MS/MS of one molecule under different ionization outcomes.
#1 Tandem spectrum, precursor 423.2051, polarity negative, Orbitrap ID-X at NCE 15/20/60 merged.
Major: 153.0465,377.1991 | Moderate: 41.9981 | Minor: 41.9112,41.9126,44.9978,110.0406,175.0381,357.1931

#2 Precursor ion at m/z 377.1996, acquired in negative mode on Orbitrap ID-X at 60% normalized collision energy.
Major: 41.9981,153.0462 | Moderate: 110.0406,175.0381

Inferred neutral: 378.2069 from 423.2051 as [M+HCOO]-, 378.2069 from 377.1996 as [M-H]-
1. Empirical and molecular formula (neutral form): C19H27FN4O3
2. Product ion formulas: from the [M+HCOO]- precursor, 377.1991 C19H26FN4O3-, 175.0381 C8H5N3O2-, 153.0465 C7H6FN2O-, 41.9981 CNO-
3. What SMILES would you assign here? C(NC(=O)Nc1cc(C(N)=O)ccc1F)C1(N2CCOCC2)CCCCC1
